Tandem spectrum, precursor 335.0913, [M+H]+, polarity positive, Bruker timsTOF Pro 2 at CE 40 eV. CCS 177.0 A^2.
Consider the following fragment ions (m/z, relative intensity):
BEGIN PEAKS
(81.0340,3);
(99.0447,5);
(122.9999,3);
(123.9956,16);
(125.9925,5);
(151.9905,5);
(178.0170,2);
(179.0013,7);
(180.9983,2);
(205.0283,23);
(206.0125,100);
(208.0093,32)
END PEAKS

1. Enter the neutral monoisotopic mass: 334.0833
2. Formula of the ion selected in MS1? C15H16ClN4O3+
3. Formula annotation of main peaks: 206.0125 C9H5ClN3O+; 151.9905 C7H3ClNO+; 123.9956 C6H3ClN+; 122.9999 C7H4Cl+; 99.0447 C5H7O2+; 81.0340 C5H5O+
4. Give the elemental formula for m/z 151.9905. C7H3ClNO+
5. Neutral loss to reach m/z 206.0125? C6H11NO2
6. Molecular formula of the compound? C15H15ClN4O3
7. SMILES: COC(=O)C1(CNC(=O)c2cc(Cl)ccc2-n2cncn2)CC1
8. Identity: methyl 1-({[5-chloro-2-(1H-1,2,4-triazol-1-yl)phenyl]formamido}methyl)cyclopropane-1-carboxylate
